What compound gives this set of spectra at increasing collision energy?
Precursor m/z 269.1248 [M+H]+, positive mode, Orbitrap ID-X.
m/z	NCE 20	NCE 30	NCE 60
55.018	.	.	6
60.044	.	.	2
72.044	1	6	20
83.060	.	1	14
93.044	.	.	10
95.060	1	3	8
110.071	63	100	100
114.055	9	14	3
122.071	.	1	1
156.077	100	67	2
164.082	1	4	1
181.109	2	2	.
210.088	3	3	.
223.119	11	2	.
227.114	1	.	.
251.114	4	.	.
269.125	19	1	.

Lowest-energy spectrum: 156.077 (C6H10N3O2+) on top. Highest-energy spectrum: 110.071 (C5H8N3+) on top.
Give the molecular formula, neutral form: C11H16N4O4. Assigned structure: O=C(O)C(Cc1cnc[nH]1)NC(=O)CCNC(C)=O. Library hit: Acetylcarnosine.
